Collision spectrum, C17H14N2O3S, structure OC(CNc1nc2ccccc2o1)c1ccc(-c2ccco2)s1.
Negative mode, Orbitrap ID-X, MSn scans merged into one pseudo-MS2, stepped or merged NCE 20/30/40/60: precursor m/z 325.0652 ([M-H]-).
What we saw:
56.9802 6
65.9983 6
90.0349 4 C6H4N-
104.0380 5 C6H4N2-
118.0298 22 C7H4NO-
132.0328 100 C7H4N2O-
149.0062 5 C8H5OS-
175.0507 43 C9H7N2O2-
